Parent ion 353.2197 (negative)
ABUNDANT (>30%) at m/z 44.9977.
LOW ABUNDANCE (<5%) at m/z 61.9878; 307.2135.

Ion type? [M+HCOO]-. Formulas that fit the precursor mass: C16H28N4O2 (+0.9 ppm), C13H29FN4O3 (-2.8 ppm), C14H33N2O3P (-4.5 ppm); 5 CHNOPSFCl formulas within 5 ppm. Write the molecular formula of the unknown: C16H28N4O2. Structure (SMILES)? CCCCn1ncc(NC(=O)NCC2CCOC(C)C2)c1C. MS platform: Orbitrap ID-X. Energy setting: 20% (normalized).
